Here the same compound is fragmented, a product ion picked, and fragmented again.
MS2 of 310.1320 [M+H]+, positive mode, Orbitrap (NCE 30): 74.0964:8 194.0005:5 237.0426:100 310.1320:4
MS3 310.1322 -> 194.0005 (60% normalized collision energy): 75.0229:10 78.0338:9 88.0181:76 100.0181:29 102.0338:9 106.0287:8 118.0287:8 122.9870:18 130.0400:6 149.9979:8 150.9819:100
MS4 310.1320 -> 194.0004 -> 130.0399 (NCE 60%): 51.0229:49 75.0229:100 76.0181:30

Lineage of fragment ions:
C15H21ClN3O2+ -(C6H16N2)-> C9H5ClNO2+
formula	C15H20ClN3O2
smiles	CCN(CC)CCNC(=O)c1cc(C#N)c(Cl)cc1OC
